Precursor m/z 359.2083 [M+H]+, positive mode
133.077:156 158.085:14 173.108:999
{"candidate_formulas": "C11H28ClFN8O2 (+0.7 ppm), C19H26N4O3 (+1.5 ppm), C17H33F3S2 (+9.6 ppm); 45 CHNOPSFCl formulas within 10 ppm", "formula": "C19H26N4O3", "name": "1-(2-methoxyethyl)-N-[2-(1-methyl-1H-1,3-benzodiazol-2-yl)propan-2-yl]-5-oxopyrrolidine-3-carboxamide", "smiles": "COCCN1CC(C(=O)NC(C)(C)c2nc3ccccc3n2C)CC1=O", "instrument": "Bruker timsTOF Pro 2", "collision_energy": "40 eV", "ccs": "180.6"}
